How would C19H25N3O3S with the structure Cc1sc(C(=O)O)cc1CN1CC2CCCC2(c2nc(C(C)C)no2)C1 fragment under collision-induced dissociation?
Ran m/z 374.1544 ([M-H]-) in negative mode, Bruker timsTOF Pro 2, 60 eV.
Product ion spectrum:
over 30%:
135.056	176.083	178.098
5 to 30%:
136.076	179.119	288.119
up to 5%:
83.062	109.065	177.102	190.099	220.146
